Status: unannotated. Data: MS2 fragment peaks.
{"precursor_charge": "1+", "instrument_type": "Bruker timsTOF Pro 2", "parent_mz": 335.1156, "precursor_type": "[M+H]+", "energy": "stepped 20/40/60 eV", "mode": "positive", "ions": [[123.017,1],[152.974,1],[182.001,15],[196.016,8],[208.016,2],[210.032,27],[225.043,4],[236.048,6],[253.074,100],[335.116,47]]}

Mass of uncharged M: 334.1075. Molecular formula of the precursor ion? C13H18F3N4OS+. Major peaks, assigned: 253.074 C8H12F3N4S+; 236.048 C8H9F3N3S+; 225.043 C6H8F3N4S+; 210.032 C6H7F3N3S+; 196.016 C5H5F3N3S+; 182.001 C4H3F3N3S+. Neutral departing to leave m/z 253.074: C5H6O. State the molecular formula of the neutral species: C13H17F3N4OS. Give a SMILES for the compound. C1CN(C(=O)CCC=C)CCN(c2nnc(C(F)(F)F)s2)C1.
